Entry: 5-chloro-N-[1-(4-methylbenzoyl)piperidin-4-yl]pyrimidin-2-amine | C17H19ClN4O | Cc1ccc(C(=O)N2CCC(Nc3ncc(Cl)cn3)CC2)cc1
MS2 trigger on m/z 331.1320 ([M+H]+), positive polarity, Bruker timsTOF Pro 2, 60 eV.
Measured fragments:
abundant (>30%): 119.049 [C8H7O+]; 91.055 [C7H7+].
